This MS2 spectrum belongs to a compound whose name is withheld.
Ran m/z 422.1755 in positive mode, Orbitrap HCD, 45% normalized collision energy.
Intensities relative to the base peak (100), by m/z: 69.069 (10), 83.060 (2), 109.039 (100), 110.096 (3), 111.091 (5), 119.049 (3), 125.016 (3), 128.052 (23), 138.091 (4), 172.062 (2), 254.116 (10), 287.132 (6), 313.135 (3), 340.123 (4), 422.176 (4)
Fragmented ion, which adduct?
[M+H]+
What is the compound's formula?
C21H23N7OS
Annotated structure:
C1CCCN(c2nn3c(NC(=O)c4ccnn4C)c(-c4cccc(C)c4)nc3s2)C1
